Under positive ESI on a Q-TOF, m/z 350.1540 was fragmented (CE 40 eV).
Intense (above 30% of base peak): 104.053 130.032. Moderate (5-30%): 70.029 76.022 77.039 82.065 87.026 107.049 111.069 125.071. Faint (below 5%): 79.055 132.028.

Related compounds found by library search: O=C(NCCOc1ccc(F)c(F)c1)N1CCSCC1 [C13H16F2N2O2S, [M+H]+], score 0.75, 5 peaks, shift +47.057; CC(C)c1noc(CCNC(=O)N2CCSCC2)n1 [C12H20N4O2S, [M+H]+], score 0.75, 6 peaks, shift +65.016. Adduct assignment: [M+H]+. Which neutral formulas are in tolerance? C12H26F2NO6P (+0.4 ppm), C17H23N3O3S (+2.0 ppm), C17H23F4NS (-5.8 ppm), C18H24NO4P (+7.0 ppm); 61 CHNOPSFCl formulas within 10 ppm. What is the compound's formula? C17H23N3O3S. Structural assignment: O=C(COc1ccccc1)N1CCC(NC(=O)N2CCSCC2)C1.
